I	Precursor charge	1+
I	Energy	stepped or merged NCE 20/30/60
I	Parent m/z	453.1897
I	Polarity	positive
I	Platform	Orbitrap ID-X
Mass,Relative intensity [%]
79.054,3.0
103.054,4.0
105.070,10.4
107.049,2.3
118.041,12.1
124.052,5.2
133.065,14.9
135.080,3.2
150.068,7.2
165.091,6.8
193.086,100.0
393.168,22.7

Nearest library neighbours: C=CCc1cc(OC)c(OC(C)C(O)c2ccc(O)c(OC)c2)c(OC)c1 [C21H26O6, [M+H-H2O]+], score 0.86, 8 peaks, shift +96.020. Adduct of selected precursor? [M+Na]+. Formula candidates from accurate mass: C20H27ClN8O (+2.0 ppm), C16H35ClN4O5S (-2.8 ppm), C24H30O7 (+3.1 ppm), C25H29ClF2N2 (+4.1 ppm); 70 CHNOPSFCl formulas within 5 ppm. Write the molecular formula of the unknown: C24H30O7. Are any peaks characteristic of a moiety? 107.049 = hydroxybenzyl. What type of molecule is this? Benzenoids > Benzene and substituted derivatives > Benzyloxycarbonyls. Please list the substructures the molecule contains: ester; methoxy; benzene ring. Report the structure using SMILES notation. C=CCc1cc(OC)c(OC(C)C(OC(C)=O)c2ccc(OC)c(OC)c2)c(OC)c1. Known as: Maceneolignan H.
